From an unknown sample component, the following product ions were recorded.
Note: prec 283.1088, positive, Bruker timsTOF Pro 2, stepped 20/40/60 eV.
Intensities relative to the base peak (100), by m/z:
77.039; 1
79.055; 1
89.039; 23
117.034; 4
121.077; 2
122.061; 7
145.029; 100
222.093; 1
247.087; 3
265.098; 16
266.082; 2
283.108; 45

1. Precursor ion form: [M+H]+
2. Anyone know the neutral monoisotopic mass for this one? 282.1004
3. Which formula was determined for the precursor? C16H15N2O3+
4. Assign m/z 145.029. C9H5O2+
5. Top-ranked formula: C16H14N2O3
6. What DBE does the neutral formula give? 11
7. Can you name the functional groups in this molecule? amide; alcohol; benzene ring; pyridine; furan
8. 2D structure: O=C(NCc1cccc(CO)n1)c1coc2ccccc12
9. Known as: N-{[6-(hydroxymethyl)pyridin-2-yl]methyl}-1-benzofuran-3-carboxamide
